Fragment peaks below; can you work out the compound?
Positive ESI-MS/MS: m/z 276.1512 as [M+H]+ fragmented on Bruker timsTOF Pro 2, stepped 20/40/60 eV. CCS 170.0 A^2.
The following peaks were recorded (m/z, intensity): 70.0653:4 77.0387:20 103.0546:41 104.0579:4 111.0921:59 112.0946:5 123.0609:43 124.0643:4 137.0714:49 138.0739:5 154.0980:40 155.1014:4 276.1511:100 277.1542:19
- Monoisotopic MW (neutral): 275.1434
- Deduce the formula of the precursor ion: C15H19FN3O+
- Which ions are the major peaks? 154.0980 C7H12N3O+, 137.0714 C7H9N2O+, 123.0609 C8H8F+, 111.0921 C6H11N2+, 103.0546 C8H7+, 77.0387 C6H5+
- The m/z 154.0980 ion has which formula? C7H12N3O+
- The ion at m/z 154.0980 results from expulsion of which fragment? C8H7F
- Are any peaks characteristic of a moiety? 77.0387 = phenyl
- Write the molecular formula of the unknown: C15H18FN3O
- Total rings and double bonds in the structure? 8
- Anyone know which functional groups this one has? amide; benzene ring; pyrazole; aryl fluoride
- Structure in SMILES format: Cc1nn(C)c(C)c1C(=O)NC(C)c1cccc(F)c1
- Name: N-[1-(3-fluorophenyl)ethyl]-1,3,5-trimethyl-1H-pyrazole-4-carboxamide
